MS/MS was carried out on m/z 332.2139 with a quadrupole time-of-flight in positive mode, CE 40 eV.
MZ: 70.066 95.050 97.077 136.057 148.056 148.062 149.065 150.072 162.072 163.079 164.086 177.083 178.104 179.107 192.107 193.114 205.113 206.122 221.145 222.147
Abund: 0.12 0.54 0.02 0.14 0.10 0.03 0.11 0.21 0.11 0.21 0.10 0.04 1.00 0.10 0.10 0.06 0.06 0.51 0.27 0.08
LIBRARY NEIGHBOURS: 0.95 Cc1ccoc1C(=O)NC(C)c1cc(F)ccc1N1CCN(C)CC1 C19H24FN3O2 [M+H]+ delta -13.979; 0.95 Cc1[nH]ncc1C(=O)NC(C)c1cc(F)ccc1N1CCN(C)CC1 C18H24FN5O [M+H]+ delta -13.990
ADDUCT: [M+H]+
FORMULA: C19H26FN3O
FRAGMENTS: 206.122 C12H15FN2+, 178.104 C11H13FN+, 95.050 C6H7O+
RDBE: 8
GROUPS: secondary amine, tertiary amine, aniline nitrogen, benzene ring, piperazine, furan, aryl fluoride
SMILES: c1(C)ccc(CNC(C)c2cc(F)ccc2N2CCN(C)CC2)o1
NAME: {1-[5-fluoro-2-(4-methylpiperazin-1-yl)phenyl]ethyl}[(5-methylfuran-2-yl)methyl]amine
